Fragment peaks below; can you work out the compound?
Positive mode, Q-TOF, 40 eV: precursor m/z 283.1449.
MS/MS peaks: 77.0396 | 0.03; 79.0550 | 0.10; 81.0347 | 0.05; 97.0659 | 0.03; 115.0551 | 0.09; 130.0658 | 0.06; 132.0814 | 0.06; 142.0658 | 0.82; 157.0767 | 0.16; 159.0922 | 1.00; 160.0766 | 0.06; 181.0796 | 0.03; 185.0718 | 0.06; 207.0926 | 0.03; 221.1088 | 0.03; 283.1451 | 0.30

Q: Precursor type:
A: [M+H]+
Q: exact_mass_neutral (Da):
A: 282.1368
Q: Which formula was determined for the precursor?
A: C17H19N2O2+
Q: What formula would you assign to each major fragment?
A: 159.0922 C10H11N2+, 157.0767 C10H9N2+, 142.0658 C10H8N+
Q: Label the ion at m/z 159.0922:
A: C10H11N2+
Q: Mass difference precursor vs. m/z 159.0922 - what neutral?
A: C7H8O2
Q: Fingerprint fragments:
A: 77.0396 = phenyl
Q: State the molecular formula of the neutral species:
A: C17H18N2O2
Q: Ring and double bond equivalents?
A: 10
Q: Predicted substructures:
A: amide; benzene ring; pyridine
Q: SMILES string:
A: C1CC2CC(C(=O)NCc3cnc4ccccc4c3)C1O2
Q: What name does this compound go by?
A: N-[(quinolin-3-yl)methyl]-7-oxabicyclo[2.2.1]heptane-2-carboxamide
